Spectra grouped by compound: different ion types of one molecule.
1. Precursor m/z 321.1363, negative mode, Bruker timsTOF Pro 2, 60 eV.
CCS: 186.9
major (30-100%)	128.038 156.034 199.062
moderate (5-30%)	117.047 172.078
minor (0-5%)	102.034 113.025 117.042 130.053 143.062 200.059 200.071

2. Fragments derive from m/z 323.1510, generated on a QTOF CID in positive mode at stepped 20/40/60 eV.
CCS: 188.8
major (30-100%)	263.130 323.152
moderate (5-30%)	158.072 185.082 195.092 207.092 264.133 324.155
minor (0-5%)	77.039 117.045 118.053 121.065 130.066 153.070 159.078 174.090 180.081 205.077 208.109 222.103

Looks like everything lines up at 322.1436 from 321.1363 as [M-H]-; 322.1437 from 323.1510 as [M+H]+ neutral.
Formula: C18H18N4O2
Fragments: from the [M+H]+ precursor, 263.130 C16H15N4+; 185.082 C10H9N4+; 180.081 C13H10N+; 158.072 C9H8N3+; 121.065 C8H9O+
Smiles: COC(C(=O)Nc1ccc(-c2nc(C)n[nH]2)cc1)c1ccccc1
